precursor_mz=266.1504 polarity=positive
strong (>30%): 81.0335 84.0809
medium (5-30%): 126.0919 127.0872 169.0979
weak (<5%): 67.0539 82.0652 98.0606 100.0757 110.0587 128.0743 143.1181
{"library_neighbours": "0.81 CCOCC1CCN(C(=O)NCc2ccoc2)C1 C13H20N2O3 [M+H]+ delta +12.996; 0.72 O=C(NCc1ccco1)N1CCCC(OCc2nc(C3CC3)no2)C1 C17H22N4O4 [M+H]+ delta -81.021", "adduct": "[M+H]+", "formula": "C13H19N3O3", "precursor_ion": "C13H20N3O3+", "fragments": "169.0979 C8H13N2O2+; 127.0872 C6H11N2O+; 126.0919 C7H12NO+; 84.0809 C5H10N+; 81.0335 C5H5O+", "smiles": "CC(=O)NC1CCCN(C(=O)NCc2ccco2)C1", "instrument": "Bruker timsTOF Pro 2", "collision_energy": "40 eV", "ccs": "157.9"}
